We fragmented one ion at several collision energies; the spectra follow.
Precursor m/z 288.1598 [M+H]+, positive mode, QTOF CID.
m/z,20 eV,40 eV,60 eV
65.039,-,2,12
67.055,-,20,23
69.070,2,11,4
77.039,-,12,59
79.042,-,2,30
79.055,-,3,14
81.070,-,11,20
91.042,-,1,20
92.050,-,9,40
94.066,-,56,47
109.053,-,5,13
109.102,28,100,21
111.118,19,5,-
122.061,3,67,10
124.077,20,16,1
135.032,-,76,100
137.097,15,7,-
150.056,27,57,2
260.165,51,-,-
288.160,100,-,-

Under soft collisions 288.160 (C17H22NO3+) leads; under hard collisions 135.032 (C7H5NO2+) leads.
1. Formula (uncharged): C17H21NO3
2. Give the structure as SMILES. COc1ccccc1N1C(=O)C2CCC(C)(C1=O)C2(C)C
